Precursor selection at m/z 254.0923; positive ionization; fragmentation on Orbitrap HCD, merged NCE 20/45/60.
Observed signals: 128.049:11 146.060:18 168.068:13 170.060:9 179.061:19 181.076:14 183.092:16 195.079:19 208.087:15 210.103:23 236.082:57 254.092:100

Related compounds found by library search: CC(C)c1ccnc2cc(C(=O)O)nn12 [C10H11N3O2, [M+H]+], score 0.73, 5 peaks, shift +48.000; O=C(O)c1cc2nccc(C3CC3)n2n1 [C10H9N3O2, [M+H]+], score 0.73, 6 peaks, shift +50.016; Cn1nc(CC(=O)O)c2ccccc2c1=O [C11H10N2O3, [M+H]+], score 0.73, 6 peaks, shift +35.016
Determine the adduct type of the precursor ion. [M+H]+
Exact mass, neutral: 253.0851
Proposed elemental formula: C14H11N3O2
Give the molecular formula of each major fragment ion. 236.082 C14H10N3O+, 210.103 C13H12N3+, 208.087 C13H10N3+, 179.061 C12H7N2+
Precursor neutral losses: H2O (water) to 236.082, CO2 (carbon dioxide) to 210.103, CH2O2 (formic acid (or H2O + CO)) to 208.087
Functional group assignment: carboxylic acid; benzene ring; pyridine; pyrazole
What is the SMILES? Cn1nc(C(=O)O)c2c(-c3ccccc3)ccnc21
Name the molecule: 1-methyl-4-phenyl-1H-pyrazolo[3,4-b]pyridine-3-carboxylic acid
